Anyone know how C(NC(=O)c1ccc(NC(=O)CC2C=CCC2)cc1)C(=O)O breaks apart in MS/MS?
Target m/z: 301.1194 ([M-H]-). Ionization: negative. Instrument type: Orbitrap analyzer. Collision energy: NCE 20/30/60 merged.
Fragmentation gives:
{"mz_values": [92.050,107.050,125.061,147.056,149.072,200.108,230.118,255.114,257.129,301.119],
 "intensity_values": [42.9,10.0,2.1,2.6,9.4,100.0,2.5,4.0,46.6,41.2],
 "ann": ["C6H6N-","C7H7O-","","C8H7N2O-","C8H9N2O-","C13H14NO-","C14H16NO2-","C15H15N2O2-","C15H17N2O2-","C16H17N2O4-"]}
